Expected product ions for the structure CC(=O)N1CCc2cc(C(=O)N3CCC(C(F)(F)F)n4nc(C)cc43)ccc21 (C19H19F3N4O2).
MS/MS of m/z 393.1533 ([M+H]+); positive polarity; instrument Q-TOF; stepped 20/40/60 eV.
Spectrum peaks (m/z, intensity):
#	m/z	Relative intensity	Ion
1	91.055	0.024
2	117.057	0.030
3	118.065	0.195	C8H8N+
4	146.061	1.000	C9H8NO+
5	188.071	0.738	C11H10NO2+
6	393.154	0.525	C19H20F3N4O2+
